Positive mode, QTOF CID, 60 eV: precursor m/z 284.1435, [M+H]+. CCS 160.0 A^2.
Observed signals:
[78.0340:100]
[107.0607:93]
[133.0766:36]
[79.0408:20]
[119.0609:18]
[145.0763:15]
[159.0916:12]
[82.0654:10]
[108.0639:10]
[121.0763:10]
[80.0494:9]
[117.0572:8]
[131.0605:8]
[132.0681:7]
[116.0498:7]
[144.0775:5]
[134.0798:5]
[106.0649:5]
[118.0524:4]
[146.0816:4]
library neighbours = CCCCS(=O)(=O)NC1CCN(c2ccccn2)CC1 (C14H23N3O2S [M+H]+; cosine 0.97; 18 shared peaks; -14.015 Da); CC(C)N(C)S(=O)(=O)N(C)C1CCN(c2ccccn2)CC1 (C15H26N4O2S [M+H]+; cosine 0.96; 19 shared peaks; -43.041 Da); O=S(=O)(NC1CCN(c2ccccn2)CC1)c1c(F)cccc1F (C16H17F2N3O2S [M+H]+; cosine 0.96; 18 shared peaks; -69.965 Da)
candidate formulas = C13H21N3O2S (+2.7 ppm), C14H22NO3P (+8.8 ppm), C10H25N3O2S2 (-9.2 ppm); 19 CHNOPSFCl formulas within 10 ppm
formula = C13H21N3O2S
groups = sulfonamide; pyridine; piperidine
smiles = CCN(C1CCN(c2ccccn2)CC1)S(C)(=O)=O
